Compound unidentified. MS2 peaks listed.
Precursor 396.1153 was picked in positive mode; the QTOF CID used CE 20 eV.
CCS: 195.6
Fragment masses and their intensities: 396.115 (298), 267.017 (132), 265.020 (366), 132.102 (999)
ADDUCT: [M+H]+
FORMULA: C18H22ClN3O3S
GROUPS: methoxy; urea; benzene ring; morpholine; thiazole; aryl chloride
SMILES: COCC1CN(C(=O)Nc2ncc(Cc3ccc(C)c(Cl)c3)s2)CCO1
